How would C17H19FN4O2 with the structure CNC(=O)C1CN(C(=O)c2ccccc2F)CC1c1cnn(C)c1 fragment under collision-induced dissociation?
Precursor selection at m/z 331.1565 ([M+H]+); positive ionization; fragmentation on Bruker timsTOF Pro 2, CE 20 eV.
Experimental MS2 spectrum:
# > 30 %
123.0246, 191.1300, 331.1570
# 5–30 %
133.0764, 180.1138, 192.1144, 246.1042, 300.1147
Collision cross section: 176.4
